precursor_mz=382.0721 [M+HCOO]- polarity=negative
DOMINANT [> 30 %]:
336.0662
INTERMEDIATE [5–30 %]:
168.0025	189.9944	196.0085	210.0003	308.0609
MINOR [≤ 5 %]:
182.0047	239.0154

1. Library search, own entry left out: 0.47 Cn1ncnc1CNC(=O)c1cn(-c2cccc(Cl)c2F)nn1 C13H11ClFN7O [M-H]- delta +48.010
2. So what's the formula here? C14H13ClFN5O2
3. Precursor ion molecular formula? C15H14ClFN5O4-
4. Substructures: amide, lactam, benzene ring, aryl fluoride, aryl chloride
5. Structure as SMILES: CN1CC(NC(=O)c2cn(-c3cccc(Cl)c3F)nn2)CC1=O
6. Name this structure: 1-(3-chloro-2-fluorophenyl)-N-(1-methyl-5-oxopyrrolidin-3-yl)-1H-1,2,3-triazole-4-carboxamide
7. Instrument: Bruker timsTOF Pro 2
8. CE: 20 eV
9. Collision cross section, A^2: 188.8
